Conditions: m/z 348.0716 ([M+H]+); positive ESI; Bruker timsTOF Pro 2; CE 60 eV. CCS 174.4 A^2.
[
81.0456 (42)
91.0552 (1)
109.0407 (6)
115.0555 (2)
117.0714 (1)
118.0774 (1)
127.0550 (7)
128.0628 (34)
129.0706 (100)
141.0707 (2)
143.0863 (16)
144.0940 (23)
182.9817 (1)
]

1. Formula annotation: C16H18BrN3O
2. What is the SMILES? Cc1cc(C2CCCN2C(=O)Cc2ccn[nH]2)ccc1Br
